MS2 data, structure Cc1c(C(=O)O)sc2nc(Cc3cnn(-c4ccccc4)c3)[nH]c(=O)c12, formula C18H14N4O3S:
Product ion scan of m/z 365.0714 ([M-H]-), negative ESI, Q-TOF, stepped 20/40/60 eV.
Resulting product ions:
321.0823	100
365.0719	46
228.0242	10
294.0709	6
202.0207	3
216.0237	3
165.0129	2
217.0320	2
